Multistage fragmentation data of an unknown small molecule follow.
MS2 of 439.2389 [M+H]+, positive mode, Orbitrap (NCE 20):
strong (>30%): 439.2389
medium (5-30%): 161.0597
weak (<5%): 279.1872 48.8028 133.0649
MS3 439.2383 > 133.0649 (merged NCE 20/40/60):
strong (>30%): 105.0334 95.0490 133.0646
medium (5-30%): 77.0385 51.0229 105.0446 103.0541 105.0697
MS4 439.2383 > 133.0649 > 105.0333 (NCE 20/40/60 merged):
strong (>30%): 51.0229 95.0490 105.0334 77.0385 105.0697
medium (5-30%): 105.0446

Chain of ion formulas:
C26H32FN2O3+ -(C17H23FN2O2)-> C9H9O+ -(C2H4)-> C7H5O+
Q: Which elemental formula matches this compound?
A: C26H31FN2O3
Q: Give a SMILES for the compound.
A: O=C(CCC(=O)N1CCC(N2CCC(Oc3ccccc3F)CC2)CC1)c1ccccc1
